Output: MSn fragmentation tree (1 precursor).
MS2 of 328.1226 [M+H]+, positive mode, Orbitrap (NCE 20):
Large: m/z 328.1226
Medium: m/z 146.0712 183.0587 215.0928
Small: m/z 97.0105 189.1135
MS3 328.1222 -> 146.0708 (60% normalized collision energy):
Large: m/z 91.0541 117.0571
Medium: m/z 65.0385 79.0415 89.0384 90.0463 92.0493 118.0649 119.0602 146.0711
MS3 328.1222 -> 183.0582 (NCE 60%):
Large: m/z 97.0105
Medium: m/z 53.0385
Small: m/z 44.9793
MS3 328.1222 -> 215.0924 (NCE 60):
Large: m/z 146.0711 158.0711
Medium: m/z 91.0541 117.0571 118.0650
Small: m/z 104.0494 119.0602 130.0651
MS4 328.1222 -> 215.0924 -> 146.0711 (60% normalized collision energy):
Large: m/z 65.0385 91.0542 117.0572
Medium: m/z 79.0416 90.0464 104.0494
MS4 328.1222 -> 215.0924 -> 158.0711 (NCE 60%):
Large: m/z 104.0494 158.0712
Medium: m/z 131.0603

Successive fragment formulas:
C16H18N5OS+ -(C8H10N2OS)-> C8H8N3+
C16H18N5OS+ -(C8H7N3)-> C8H11N2OS+
C16H18N5OS+ -(C5H7NS)-> C11H11N4O+ -(C3H3NO)-> C8H8N3+
C16H18N5OS+ -(C5H7NS)-> C11H11N4O+ -(C2H3NO)-> C9H8N3+
Elemental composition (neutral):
C16H17N5OS
Compound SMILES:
c1cnccc1-c1cnn(CCNC(=O)NCc2cccs2)c1
Proper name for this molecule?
3-{2-[4-(pyridin-4-yl)-1H-pyrazol-1-yl]ethyl}-1-[(thiophen-2-yl)methyl]urea
